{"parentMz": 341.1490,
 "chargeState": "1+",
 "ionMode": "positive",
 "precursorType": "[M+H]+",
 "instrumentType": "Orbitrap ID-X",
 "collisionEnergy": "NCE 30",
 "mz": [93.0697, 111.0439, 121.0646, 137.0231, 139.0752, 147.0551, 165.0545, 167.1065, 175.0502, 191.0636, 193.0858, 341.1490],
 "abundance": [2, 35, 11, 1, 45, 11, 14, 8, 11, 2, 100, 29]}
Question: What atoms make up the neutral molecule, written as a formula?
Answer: C19H20N2O4
Question: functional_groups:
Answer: amide, lactam, benzene ring
Question: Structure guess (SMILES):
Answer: CCOc1ccc(C(=O)Nc2ccc3c(c2)CC(=O)N3)cc1OCC
